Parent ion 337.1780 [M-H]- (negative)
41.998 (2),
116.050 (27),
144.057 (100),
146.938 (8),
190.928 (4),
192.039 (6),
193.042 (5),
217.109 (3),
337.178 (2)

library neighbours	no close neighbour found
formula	C18H22N6O
smiles	Cc1c(C(=O)NCCn2cc(-c3ccccc3)nn2)cnn1C(C)C
instrument	Orbitrap ID-X
collision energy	NCE 20%
